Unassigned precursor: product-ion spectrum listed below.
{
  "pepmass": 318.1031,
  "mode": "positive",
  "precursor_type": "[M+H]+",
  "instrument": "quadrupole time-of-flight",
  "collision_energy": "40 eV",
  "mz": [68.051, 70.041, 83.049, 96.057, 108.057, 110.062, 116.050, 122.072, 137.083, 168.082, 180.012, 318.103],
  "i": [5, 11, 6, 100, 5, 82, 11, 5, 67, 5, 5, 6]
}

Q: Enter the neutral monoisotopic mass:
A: 317.0946
Q: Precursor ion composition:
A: C14H16N5O2S+
Q: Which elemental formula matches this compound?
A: C14H15N5O2S
Q: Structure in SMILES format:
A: S(=O)(=O)(c1cccc(C)c1C#N)N1CCC(c2nnc[nH]2)C1
